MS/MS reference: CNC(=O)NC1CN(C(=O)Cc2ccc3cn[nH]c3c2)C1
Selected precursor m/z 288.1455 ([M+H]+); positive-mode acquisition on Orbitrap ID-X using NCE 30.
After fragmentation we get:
m/e,rel_int
113.0707,999
56.0492,666
130.0974,632
131.0813,631
131.0603,505
159.0553,381
73.0757,266
